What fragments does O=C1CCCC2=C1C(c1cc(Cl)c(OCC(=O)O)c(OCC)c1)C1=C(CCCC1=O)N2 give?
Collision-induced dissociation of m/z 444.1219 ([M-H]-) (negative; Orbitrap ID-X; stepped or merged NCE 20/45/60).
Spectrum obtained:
> m/z: 141.982; Int: 972
> m/z: 142.990; Int: 893
> m/z: 158.985; Int: 106
> m/z: 170.013; Int: 131
> m/z: 171.021; Int: 999
> m/z: 214.087; Int: 346
> m/z: 328.074; Int: 235
> m/z: 329.081; Int: 207
> m/z: 356.068; Int: 158
> m/z: 385.109; Int: 115
> m/z: 386.116; Int: 78
> m/z: 444.123; Int: 965
